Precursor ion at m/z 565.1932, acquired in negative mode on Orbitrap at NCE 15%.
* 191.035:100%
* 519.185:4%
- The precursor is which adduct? [M+HCOO]-
- Assigned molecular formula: C26H32O11
- Compute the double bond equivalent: 11
- Into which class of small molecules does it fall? Saccharolipids
- Predicted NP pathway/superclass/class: Polyketides; Chromanes
- So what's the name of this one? cypellocarpin C
- Annotation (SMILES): C1(COC(=O)C2=CCC(C(C)(C)O)CC2)OC(Oc2cc(O)c3c(=O)cc(C)oc3c2)C(O)C(O)C1O
